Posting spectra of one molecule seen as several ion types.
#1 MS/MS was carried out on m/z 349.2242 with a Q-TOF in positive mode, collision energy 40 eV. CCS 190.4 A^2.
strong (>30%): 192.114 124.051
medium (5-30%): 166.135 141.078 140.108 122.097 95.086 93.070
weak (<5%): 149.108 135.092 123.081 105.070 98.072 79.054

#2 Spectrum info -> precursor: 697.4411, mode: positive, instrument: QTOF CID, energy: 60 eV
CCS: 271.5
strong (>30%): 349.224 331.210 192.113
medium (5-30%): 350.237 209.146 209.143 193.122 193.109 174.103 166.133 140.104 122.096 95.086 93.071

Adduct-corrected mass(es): 348.2169 from 349.2242 as [M+H]+, 348.2169 from 697.4411 as [2M+H]+.
formula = C18H28N4O3
fragments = from the [M+H]+ precursor, 192.114 C10H14N3O+; 140.108 C8H14NO+; 124.051 C5H6N3O+; 122.097 C8H12N+; 93.070 C7H9+
smiles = Cn1cc(NC(=O)NCC2CC3CC2C(O)C3O)c(C2CCCC2)n1
